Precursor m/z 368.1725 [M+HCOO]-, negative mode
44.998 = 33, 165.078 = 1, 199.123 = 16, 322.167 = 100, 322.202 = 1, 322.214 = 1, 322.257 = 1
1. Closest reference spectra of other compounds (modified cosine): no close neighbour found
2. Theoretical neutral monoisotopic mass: 323.1746
3. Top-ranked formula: C18H21N5O
4. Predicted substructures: urea, benzene ring, piperidine, pyrazole
5. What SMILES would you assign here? CC1=Nc2ccccc2C12CCN(C(=O)Nc1cnn(C)c1)CC2
6. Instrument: Orbitrap ID-X
7. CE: NCE 15%
